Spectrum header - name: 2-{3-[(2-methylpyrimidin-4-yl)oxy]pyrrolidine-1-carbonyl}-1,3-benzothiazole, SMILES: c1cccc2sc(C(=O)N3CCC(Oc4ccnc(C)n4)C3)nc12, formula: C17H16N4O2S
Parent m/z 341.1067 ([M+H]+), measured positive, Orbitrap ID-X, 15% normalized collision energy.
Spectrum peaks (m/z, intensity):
Tall (> 30 %) at m/z 231.0586 [C12H11N2OS+],111.0548 [C5H7N2O+],341.1067 [C17H17N4O2S+].
Medium (5–30 %) at m/z 180.0111.
